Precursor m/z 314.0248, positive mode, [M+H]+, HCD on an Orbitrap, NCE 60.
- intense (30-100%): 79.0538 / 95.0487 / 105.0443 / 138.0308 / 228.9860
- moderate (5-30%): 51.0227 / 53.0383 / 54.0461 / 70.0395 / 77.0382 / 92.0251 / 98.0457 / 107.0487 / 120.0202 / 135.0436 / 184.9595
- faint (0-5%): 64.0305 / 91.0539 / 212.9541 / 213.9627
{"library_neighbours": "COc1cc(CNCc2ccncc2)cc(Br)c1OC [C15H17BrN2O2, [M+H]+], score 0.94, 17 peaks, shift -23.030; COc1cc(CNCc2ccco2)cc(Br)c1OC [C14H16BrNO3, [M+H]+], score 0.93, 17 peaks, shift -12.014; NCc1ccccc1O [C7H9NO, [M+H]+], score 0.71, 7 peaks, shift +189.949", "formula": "C10H12BrN5O2", "precursor_ion": "C10H13BrN5O2+", "rdbe": "7", "groups": "methoxy, benzene ring, aryl bromide", "smiles": "COc1cc(CNc2nn[nH]n2)cc(Br)c1OC"}
